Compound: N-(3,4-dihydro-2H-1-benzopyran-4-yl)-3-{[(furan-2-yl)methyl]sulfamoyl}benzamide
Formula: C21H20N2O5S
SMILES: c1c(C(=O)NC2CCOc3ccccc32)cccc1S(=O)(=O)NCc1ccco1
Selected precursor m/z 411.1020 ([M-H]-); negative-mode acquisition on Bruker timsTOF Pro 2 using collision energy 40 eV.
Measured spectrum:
strong (>30%): 160.008 222.056 252.104
medium (5-30%): 93.035 223.064 224.071 236.040 383.072
Ion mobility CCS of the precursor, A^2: 196.3
